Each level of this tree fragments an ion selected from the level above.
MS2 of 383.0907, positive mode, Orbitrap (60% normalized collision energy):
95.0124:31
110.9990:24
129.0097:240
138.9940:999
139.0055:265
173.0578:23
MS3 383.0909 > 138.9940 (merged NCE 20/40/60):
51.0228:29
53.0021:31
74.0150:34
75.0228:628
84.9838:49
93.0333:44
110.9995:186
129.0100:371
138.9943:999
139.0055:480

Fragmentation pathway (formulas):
C19H16ClN4O3+ -(C12H12N4O2)-> C7H4ClO+
{"adduct": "[M+H]+", "formula": "C19H15ClN4O3", "smiles": "C1CN(c2oc(-c3ccco3)nc2C#N)CCN1C(=O)c1cccc(Cl)c1"}
